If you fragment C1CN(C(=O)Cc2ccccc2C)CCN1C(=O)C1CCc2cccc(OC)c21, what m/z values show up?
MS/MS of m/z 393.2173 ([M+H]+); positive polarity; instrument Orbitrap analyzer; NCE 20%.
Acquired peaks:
big peaks (over 30%): m/z 147.0803 / 219.1493
mid-size peaks (5 to 30%): m/z 261.1599 / 393.2174
small peaks (up to 5%): m/z 87.0916
